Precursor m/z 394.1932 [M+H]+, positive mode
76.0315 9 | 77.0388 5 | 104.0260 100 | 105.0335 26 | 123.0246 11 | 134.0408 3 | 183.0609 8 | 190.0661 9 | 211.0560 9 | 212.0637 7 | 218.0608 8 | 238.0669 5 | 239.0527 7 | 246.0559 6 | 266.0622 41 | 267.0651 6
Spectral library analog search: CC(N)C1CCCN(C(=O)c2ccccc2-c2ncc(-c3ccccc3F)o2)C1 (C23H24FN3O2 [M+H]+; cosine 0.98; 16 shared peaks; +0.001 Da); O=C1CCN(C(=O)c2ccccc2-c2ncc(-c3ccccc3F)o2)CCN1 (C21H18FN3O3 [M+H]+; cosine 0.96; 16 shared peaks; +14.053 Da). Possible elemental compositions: C23H24FN3O2 (+1.7 ppm), C16H32N3O4PS (+2.1 ppm), C14H30ClF2N3O5 (+4.4 ppm); 82 CHNOPSFCl formulas within 10 ppm. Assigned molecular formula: C23H24FN3O2. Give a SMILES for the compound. CNCC1CCCN(C(=O)c2ccccc2-c2ncc(-c3ccccc3F)o2)C1. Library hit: [(1-{2-[5-(2-fluorophenyl)-1,3-oxazol-2-yl]benzoyl}piperidin-3-yl)methyl](methyl)amine. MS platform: Bruker timsTOF Pro 2. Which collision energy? 60 eV. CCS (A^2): 192.5.
